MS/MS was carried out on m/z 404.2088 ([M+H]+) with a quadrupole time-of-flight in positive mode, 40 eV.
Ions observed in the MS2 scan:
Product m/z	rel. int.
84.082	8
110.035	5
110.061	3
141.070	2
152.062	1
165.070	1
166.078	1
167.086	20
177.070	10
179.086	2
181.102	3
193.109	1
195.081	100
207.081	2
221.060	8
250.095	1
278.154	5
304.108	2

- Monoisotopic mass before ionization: 403.2008
- Proposed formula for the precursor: C23H26N5O2+
- Note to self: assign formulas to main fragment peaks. 278.154 C19H20NO+; 195.081 C14H11O+; 177.070 C14H9+; 167.086 C13H11+; 84.082 C5H10N+
- Label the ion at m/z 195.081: C14H11O+
- Neutral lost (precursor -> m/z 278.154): C4H6N4O
- Can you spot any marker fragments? 84.082 = tetrahydropyridinium (piperidine type)
- Deduce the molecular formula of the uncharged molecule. C23H25N5O2
- how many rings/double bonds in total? 14
- Identify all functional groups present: amide, aniline nitrogen, benzene ring, piperidine, imidazole
- SMILES: NC(=O)c1ncn(C2CCN(C(=O)C3CC3c3ccc4ccccc4c3)CC2)c1N
